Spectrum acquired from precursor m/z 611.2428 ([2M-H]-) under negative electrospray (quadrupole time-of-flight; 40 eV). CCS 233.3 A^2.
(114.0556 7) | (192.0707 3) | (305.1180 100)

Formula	C12H22N2O5S
Fragments	305.1180 C12H21N2O5S-, 192.0707 C7H14NO3S-, 114.0556 C5H8NO2-
Smiles	CC1(C)CC(NS(=O)(=O)N2CCCC2C(=O)O)CCO1
